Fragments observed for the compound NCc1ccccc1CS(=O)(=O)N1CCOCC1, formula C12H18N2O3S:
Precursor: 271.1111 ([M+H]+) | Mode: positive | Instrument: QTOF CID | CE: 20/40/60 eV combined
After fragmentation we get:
m_z = { 77.0396, 79.0552, 88.0767, 91.0549, 93.0706, 103.0550, 105.0706, 118.0658, 120.0814, 184.0436, 190.1235 };
h = { 19, 5, 41, 23, 31, 5, 33, 3, 100, 7, 17 };
label = ["C6H5+", "C6H7+", "C4H10NO+", "C7H7+", "C7H9+", "C8H7+", "C8H9+", "C8H8N+", "C8H10N+", "C8H10NO2S+", ""]
CCS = 161.4
